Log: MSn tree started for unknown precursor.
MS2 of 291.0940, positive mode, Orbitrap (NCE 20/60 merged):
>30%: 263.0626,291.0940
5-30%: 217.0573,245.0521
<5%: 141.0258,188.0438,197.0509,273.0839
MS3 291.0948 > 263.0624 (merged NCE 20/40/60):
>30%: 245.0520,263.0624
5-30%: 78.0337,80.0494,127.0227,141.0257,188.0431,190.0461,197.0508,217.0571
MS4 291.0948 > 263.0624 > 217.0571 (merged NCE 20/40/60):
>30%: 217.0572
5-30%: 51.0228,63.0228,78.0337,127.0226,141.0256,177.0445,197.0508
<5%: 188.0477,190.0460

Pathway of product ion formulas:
C15H13F2N2O2+ -(C2H4)-> C13H9F2N2O2+ -(CH2O2)-> C12H7F2N2+
{"adduct": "[M+H]+", "formula": "C15H12F2N2O2", "smiles": "O=C(O)c1nn(-c2ccc(F)cc2F)c2c1C1CCC2C1"}
